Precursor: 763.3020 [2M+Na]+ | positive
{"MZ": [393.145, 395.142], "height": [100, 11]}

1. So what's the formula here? C20H23ClN4O
2. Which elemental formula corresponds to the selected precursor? C40H46Cl2N8NaO2+
3. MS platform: Bruker timsTOF Pro 2
4. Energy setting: 40 eV
5. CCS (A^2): 258.2
